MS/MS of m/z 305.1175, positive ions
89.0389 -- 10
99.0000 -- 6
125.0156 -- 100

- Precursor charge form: [M+H]+
- Anyone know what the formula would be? C15H17ClN4O
- Which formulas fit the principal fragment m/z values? 125.0156 C7H6Cl+; 89.0389 C7H5+
- Indicative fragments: 125.0156 = chlorobenzyl
- Identify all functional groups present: amide; secondary amine; benzene ring; piperazine; pyrazole; aryl chloride
- Candidate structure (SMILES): O=C(c1cnn(Cc2ccccc2Cl)c1)N1CCNCC1
- MS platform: Bruker timsTOF Pro 2
- CE: 60 eV
